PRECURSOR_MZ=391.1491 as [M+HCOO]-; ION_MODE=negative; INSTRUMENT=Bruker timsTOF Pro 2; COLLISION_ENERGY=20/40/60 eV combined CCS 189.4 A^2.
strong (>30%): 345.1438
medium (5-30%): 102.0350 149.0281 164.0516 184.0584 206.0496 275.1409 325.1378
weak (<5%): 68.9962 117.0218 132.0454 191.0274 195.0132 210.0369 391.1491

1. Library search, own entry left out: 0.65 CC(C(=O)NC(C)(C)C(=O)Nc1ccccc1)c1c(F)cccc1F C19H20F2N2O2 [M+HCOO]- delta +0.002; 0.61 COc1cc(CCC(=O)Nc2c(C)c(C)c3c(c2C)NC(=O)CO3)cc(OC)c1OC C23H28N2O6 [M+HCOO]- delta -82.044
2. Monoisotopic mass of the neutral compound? 346.1504
3. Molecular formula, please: C16H21F3N2O3
4. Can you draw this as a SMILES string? COc1ccc(C(NC(=O)NC2(C)CCOCC2)C(F)(F)F)cc1
5. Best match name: 1-(4-methyloxan-4-yl)-3-[2,2,2-trifluoro-1-(4-methoxyphenyl)ethyl]urea
